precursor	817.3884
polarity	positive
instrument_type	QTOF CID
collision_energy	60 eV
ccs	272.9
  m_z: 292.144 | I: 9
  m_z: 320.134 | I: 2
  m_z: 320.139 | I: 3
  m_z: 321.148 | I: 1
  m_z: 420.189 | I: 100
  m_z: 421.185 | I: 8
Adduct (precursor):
[2M+Na]+
Q: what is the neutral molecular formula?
C22H27N3O4
What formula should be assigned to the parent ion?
C44H54N6NaO8+
Which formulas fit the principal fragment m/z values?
420.189 C22H27N3NaO4+, 320.139 C19H18N3O2+, 292.144 C18H18N3O+
Proposed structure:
O=C(N1CC2CCCC2(c2nc(Cc3ccccc3)no2)C1)C1(O)CCOCC1
Compound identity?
4-[(3aS,6aS)-3a-(3-benzyl-1,2,4-oxadiazol-5-yl)-octahydrocyclopenta[c]pyrrole-2-carbonyl]oxan-4-ol
